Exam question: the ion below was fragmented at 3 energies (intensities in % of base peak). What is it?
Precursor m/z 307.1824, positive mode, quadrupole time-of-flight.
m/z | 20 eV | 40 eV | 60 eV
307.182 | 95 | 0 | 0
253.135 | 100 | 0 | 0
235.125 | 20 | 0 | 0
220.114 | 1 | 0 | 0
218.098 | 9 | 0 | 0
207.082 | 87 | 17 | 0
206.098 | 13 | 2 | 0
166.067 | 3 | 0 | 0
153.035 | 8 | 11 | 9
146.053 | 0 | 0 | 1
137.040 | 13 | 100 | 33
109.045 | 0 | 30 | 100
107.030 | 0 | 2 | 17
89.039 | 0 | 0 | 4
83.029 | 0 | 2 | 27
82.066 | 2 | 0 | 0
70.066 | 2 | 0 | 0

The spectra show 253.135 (C13H18FN2O2+) as the strongest signal at low energy, with 109.045 (C7H6F+) taking its place at high energy.
Q: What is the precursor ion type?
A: [M+H]+
Q: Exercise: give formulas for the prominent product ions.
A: 253.135 C13H18FN2O2+, 235.125 C13H16FN2O+, 207.082 C12H12FO2+, 206.098 C12H13FNO+, 153.035 C8H6FO2+, 137.040 C8H6FO+, 109.045 C7H6F+, 107.030 C7H4F+
Q: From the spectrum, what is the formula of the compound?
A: C17H23FN2O2
Q: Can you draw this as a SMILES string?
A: NCC1CCN(C(=O)c2ccc(F)c(COCC3CC3)c2)C1
